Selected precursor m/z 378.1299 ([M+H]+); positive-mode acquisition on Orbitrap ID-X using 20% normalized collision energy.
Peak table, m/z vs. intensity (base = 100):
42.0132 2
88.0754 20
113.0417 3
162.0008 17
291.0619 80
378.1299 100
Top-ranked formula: C18H23N3O2S2
Assigned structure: O=C(NCC1(N2CCOCC2)CCSCC1)c1ccc2ncsc2c1
